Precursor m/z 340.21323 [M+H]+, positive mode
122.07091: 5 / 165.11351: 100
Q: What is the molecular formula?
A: C19H25N5O
Q: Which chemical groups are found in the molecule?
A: urea; benzene ring; piperazine
Q: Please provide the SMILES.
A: c1(CC(C)NC(=O)N2CCN(c3cnccn3)CC2)ccccc1C
Q: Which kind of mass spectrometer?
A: Orbitrap ID-X
Q: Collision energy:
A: NCE 20
